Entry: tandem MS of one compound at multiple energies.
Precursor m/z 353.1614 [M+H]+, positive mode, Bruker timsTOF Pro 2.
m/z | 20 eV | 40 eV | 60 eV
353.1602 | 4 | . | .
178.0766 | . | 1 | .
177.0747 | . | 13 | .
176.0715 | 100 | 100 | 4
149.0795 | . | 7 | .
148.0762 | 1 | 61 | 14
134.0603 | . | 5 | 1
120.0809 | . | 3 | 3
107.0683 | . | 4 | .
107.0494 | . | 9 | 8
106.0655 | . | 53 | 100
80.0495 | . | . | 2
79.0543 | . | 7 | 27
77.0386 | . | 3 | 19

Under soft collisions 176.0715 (C10H10NO2+) leads; under hard collisions 106.0655 (C7H8N+) leads.
Q: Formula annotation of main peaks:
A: 176.0715 C10H10NO2+, 148.0762 C9H10NO+, 106.0655 C7H8N+, 77.0386 C6H5+
Q: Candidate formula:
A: C19H20N4O3
Q: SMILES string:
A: CC(=O)Nc1ccc(C)c(C(=O)Nc2[nH]nc(-c3ccc(C)o3)c2C)c1
